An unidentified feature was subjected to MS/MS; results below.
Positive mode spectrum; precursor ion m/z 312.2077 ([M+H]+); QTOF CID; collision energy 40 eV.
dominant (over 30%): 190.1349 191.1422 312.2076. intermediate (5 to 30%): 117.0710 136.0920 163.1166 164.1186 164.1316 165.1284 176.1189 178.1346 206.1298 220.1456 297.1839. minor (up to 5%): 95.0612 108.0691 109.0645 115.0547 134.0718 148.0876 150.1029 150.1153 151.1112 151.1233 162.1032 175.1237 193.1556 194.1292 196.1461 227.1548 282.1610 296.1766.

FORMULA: C19H25N3O
SMILES: CC(C)(C)c1nccc(N2CCOCC2Cc2ccccc2)n1
